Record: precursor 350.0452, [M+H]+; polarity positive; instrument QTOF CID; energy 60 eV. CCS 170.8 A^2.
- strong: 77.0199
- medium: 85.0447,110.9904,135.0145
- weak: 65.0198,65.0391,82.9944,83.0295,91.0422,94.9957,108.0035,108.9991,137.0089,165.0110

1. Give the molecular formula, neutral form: C12H13F2N3O3S2
2. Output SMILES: CC1(CS(=O)(=O)NCc2noc(-c3cccs3)n2)CC1(F)F
